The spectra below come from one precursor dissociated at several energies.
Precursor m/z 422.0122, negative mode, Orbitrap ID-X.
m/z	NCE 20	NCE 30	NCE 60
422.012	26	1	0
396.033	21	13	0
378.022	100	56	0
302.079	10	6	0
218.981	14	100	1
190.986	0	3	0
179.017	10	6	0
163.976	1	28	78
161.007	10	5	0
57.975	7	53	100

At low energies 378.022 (C18H11F3NOS2-) dominates the spectrum; 57.975 (CNS-) does so at high energies.
Ionized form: [M-H]-. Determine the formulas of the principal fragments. 378.022 C18H11F3NOS2-; 302.079 C17H11F3NO-; 179.017 C9H7O2S-; 163.976 C8H4S2-; 57.975 CNS-. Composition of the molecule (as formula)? C19H12F3NO3S2. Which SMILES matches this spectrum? c1cc(C(=O)O)ccc1C=C1SC(=S)N(Cc2cccc(C(F)(F)F)c2)C1=O. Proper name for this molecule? CY-09.
